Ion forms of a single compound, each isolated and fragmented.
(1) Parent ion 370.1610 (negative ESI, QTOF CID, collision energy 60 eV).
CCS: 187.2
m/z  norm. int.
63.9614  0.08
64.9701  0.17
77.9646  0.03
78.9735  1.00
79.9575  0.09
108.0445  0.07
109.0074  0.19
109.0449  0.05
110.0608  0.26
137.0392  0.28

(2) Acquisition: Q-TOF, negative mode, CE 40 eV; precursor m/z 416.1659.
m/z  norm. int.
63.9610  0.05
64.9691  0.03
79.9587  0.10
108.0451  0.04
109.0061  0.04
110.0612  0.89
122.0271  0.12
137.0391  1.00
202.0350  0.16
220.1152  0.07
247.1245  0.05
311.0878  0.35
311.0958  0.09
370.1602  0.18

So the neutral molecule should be 371.1683 from 370.1610 as [M-H]-; 371.1677 from 416.1659 as [M+HCOO]-.
Q: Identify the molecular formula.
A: C17H26FN3O3S
Q: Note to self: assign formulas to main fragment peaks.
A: from the [M-H]- precursor, 137.0392 C3H9N2O2S-, 110.0608 C6H8NO-, 109.0074 CH5N2O2S-, 78.9735 HNO2S-, 64.9701 HO2S-
Q: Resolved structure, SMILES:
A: CCN(C)S(=O)(=O)N1CCC(C(=O)NCc2ccc(C)c(F)c2)CC1
